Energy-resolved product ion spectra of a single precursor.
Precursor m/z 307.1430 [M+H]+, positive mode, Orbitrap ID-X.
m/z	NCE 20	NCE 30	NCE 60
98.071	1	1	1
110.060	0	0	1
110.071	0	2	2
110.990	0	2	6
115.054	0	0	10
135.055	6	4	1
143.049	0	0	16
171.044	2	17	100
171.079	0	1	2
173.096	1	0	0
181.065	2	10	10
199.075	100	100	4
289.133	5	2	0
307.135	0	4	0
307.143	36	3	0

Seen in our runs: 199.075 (C13H11O2+) tops the low-energy scan, 171.044 (C11H7O2+) tops the high-energy scan.
Question: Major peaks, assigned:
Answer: 199.075 C13H11O2+, 181.065 C13H9O+, 171.044 C11H7O2+, 143.049 C10H7O+, 115.054 C9H7+
Question: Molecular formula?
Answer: C19H18N2O2
Question: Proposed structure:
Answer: n1ccc(C)cc1NC(=O)c1c(OCC)ccc2ccccc12
